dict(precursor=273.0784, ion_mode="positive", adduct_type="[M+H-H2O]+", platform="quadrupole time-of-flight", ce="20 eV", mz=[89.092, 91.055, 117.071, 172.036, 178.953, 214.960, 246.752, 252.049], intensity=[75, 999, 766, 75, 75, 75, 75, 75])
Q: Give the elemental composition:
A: C15H15ClN2O2
Q: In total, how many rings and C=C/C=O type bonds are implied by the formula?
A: 9
Q: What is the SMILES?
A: O=C(NCC(CO)c1ccccc1)c1ccc(Cl)cn1
